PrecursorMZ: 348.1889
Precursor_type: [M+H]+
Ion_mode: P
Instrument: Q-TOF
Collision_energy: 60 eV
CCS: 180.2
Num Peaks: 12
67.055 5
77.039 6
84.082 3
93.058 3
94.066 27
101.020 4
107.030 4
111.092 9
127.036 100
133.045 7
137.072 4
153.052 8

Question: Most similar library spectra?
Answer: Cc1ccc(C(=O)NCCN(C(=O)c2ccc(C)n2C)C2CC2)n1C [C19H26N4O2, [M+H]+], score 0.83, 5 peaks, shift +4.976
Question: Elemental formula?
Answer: C19H23F2N3O
Question: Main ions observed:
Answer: 153.052 C9H7F2+, 137.072 C7H9N2O+, 127.036 C7H5F2+, 111.092 C6H11N2+, 67.055 C5H7+
Question: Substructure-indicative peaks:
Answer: 84.082 = tetrahydropyridinium (piperidine type)
Question: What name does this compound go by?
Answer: 4-cyano-N-{[1-(2,6-difluorophenyl)cyclopentyl]methyl}piperidine-1-carboxamide
Question: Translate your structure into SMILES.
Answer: N#CC1CCN(C(=O)NCC2(c3c(F)cccc3F)CCCC2)CC1
